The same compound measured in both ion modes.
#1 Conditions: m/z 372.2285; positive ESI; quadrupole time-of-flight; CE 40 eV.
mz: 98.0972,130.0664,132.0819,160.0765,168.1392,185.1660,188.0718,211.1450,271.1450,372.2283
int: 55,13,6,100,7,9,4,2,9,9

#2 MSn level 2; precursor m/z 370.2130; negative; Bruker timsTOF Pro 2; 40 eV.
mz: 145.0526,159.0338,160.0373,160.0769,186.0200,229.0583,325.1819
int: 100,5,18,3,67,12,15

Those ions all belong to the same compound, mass 371.2212 from 372.2285 as [M+H]+, 371.2203 from 370.2130 as [M-H]-.
Formula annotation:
C21H29N3O3
Assigned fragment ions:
from the [M+H]+ precursor, 271.1450 C16H19N2O2+, 185.1660 C10H21N2O+, 160.0765 C10H10NO+, 130.0664 C9H8N+, 98.0972 C6H12N+
Inferred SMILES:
C(=O)(Cc1c[nH]c2cccc(OC)c12)NC1CCN(CC2CCOC2)CC1
